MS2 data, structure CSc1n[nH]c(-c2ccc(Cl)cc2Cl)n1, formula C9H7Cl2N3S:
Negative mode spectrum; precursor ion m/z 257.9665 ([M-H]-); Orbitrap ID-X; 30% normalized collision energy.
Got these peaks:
242.942 100 C8H3Cl2N3S-
257.966 59 C9H6Cl2N3S-
214.936 34
151.990 10
57.975 10
